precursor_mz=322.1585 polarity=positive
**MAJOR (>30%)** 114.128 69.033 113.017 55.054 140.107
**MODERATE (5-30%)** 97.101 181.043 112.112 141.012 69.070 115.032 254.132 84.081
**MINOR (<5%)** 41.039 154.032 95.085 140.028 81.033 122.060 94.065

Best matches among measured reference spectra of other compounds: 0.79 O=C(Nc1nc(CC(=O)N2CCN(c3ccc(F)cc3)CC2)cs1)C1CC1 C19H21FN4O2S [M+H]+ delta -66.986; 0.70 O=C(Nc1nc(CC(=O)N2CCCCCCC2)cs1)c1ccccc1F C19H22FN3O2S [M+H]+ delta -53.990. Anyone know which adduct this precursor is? [M+H]+. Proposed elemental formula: C16H23N3O2S. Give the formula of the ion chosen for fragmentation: C16H24N3O2S+. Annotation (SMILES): CCC1CCCCN1C(=O)Cc1csc(NC(=O)C2CC2)n1. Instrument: Orbitrap ID-X. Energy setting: NCE 60%.
